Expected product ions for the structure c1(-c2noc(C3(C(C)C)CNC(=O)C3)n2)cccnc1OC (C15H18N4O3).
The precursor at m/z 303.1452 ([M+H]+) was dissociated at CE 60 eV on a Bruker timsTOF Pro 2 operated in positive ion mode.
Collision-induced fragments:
77.0398 37
79.0541 100
84.0445 85
92.0370 42
111.0659 50
135.0574 32
